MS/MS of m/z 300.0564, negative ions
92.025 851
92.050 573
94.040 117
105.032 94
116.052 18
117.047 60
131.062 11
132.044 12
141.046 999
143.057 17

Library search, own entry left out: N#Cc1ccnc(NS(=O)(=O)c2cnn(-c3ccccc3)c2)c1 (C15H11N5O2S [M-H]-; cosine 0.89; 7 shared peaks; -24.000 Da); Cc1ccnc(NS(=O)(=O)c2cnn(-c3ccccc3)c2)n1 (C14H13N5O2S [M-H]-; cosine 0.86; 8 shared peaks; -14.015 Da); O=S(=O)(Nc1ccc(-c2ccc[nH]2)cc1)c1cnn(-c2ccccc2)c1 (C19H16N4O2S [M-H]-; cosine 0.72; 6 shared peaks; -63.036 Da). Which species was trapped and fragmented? [M-H]-. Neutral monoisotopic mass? 301.0633. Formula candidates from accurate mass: C13H11N5O2S (+1.1 ppm), C8H6F3N9O (-3.5 ppm), C20H12ClN (-7.1 ppm), C7H11ClF3N7O (-9.6 ppm); 47 CHNOPSFCl formulas within 10 ppm. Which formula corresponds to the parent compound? C13H11N5O2S. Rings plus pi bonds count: 11. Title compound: 1-phenyl-N-(pyrimidin-2-yl)-1H-pyrazole-4-sulfonamide. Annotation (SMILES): c1ccnc(NS(=O)(=O)c2cnn(-c3ccccc3)c2)n1. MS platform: Bruker timsTOF Pro 2. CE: 60 eV. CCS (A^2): 239.1.
